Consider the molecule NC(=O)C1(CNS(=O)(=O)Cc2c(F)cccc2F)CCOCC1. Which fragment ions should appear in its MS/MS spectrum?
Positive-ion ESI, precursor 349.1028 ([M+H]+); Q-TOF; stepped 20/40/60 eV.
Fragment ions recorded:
M/Z	height
97.0653	6
101.0205	3
107.0298	2
127.0359	100
156.0622	2
210.1095	17
240.1207	8
268.1160	3
274.0713	21
304.0825	8
332.0771	4
CCS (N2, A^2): 244.9
